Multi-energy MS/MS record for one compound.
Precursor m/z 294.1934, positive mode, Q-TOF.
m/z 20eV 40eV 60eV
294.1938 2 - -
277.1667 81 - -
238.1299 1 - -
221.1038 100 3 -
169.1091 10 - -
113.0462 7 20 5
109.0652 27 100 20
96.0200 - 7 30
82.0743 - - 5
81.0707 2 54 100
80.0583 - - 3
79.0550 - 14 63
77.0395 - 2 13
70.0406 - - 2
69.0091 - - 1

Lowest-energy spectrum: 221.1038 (C10H13N4O2+) on top. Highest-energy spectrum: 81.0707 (C6H9+) on top.
Question: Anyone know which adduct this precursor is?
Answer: [M+H]+
Question: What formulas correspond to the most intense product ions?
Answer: 277.1667 C14H21N4O2+; 221.1038 C10H13N4O2+; 169.1091 C7H13N4O+; 113.0462 C3H5N4O+; 109.0652 C7H9O+; 96.0200 C3H2N3O+; 81.0707 C6H9+; 79.0550 C6H7+
Question: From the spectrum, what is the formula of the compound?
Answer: C14H23N5O2
Question: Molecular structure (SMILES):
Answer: CC(C)(C)n1cnc(C(=O)NC2CCCCC2C(N)=O)n1
